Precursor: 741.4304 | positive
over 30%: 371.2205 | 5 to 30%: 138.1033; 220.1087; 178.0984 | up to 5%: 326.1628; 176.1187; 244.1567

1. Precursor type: [2M+H]+
2. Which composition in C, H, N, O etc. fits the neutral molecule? C19H26N6O2
3. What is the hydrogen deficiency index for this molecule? 10
4. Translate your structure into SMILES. CCN1C(=O)CC(C(=O)N2CCC(c3cn[nH]c3)CC2)C1c1nccn1C
5. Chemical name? (4S,5S)-1-ethyl-5-(1-methyl-1H-imidazol-2-yl)-4-[4-(1H-pyrazol-4-yl)piperidine-1-carbonyl]pyrrolidin-2-one
6. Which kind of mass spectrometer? Bruker timsTOF Pro 2
7. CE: stepped 20/40/60 eV
8. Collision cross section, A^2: 271.5
